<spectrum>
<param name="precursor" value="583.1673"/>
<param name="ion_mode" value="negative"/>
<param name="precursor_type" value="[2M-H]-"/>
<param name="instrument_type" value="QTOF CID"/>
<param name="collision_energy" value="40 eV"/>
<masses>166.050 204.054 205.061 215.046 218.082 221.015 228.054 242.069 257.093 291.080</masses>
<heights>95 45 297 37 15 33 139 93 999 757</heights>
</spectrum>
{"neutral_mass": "292.0882", "formula": "C14H16N2O3S", "smiles": "CCc1cnc(CN(C)C(=O)c2cc(O)cc(O)c2)s1"}
